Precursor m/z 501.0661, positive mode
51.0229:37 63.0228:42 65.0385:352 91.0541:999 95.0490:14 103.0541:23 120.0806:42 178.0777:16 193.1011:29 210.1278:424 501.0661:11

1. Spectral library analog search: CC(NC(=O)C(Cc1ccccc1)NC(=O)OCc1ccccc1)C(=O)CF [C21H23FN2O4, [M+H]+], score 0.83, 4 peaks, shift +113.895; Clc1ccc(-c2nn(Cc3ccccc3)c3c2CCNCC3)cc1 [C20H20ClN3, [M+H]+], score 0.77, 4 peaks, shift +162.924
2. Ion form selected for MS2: [M+H]+
3. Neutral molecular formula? C23H21IN2O3
4. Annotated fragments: 210.1278 C15H16N+, 120.0806 C8H10N+, 91.0541 C7H7+
5. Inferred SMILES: O=C(O)c1cc(I)ccc1NC(=O)C(Cc1ccccc1)NCc1ccccc1
6. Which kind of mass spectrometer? Orbitrap ID-X, MSn scans merged into one pseudo-MS2
7. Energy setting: merged NCE 20/30/40/60
